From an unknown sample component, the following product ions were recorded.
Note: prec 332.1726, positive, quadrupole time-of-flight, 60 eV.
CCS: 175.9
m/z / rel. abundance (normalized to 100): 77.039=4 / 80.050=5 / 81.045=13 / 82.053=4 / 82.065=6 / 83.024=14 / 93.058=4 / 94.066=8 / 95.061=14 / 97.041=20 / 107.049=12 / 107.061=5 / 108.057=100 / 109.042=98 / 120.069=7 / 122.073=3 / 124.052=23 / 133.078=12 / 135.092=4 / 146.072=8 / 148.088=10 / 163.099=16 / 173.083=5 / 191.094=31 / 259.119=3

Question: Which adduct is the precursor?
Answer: [M+H]+
Question: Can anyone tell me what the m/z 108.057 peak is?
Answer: C5H6N3+
Question: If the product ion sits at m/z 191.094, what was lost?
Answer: C7H11NO2
Question: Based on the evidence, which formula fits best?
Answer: C16H21N5O3
Question: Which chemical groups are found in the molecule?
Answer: amide, imidazole
Question: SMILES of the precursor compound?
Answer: n1nc(C2(C)CN(C(=O)C3(CC)COC3)C2)oc1-c1cn(C)cn1
